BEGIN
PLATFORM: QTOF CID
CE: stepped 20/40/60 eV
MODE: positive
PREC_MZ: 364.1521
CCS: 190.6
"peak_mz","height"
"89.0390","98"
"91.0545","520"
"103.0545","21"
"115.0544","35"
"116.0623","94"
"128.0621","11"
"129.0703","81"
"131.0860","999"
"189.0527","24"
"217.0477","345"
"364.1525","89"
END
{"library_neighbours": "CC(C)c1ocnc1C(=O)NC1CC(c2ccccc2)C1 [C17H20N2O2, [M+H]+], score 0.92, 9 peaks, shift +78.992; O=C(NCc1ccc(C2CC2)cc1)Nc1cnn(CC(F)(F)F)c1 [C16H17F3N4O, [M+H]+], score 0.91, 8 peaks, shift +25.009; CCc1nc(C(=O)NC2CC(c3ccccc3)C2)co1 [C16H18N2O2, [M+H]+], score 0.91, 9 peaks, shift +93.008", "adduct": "[M+H]+", "neutral_mass": "363.1446", "formula": "C20H20F3NO2", "precursor_ion": "C20H21F3NO2+", "fragments": "217.0477 C10H8F3O2+; 131.0860 C10H11+; 129.0703 C10H9+; 116.0623 C9H8+; 115.0544 C9H7+; 91.0545 C7H7+; 89.0390 C7H5+", "name": "N-[cyclopropyl(phenyl)methyl]-4-[(2,2,2-trifluoroethoxy)methyl]benzamide", "smiles": "O=C(NC(c1ccccc1)C1CC1)c1ccc(COCC(F)(F)F)cc1"}
